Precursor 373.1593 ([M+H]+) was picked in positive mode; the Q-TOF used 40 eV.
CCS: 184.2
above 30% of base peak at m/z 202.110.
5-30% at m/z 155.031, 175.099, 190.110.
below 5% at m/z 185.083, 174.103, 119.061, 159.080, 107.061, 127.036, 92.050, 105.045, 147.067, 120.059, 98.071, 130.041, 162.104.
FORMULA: C18H18F2N6O
GROUPS: amide; benzene ring; pyrazole; aryl fluoride
SMILES: CCc1nnc(C2CN(C(=O)c3cc(C)c(F)cc3F)Cc3c[nH]nc32)[nH]1
